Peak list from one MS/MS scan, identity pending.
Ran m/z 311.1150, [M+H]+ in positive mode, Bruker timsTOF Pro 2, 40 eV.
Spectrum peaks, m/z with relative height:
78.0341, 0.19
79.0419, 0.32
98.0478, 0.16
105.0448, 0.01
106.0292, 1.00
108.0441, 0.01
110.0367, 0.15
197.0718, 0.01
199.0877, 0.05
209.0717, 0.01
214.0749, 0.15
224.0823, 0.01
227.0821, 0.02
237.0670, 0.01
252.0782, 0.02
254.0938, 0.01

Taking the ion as [M+H]+, the neutral mass is 311.1150 - 1.0073 = 310.1077 Da.
Formula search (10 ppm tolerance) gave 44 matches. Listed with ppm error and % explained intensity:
C9H14N10OS +1.4 ppm, 100%
C16H14N4O3 +3.7 ppm, 100%
C11H15ClN8O +6.4 ppm, 100%
Fragment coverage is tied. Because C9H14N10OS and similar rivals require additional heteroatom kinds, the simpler C16H14N4O3 is chosen (+3.7 ppm; RDBE 12).
Candidate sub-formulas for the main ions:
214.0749 C12H10N2O2+, loss of C4H5N2O
199.0877 C12H11N2O+, loss of C4H4N2O2
106.0292 C6H4NO+, loss of C10H11N3O2
98.0478 C4H6N2O+, loss of C12H9N2O2
79.0419 C5H5N+, loss of C11H10N3O3
78.0341 C5H4N+, loss of C11H11N3O3
Pretty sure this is N-{4-[(5-methyl-1,3,4-oxadiazol-2-yl)methoxy]phenyl}pyridine-4-carboxamide, C16H14N4O3, SMILES c1cc(NC(=O)c2ccncc2)ccc1OCc1nnc(C)o1.
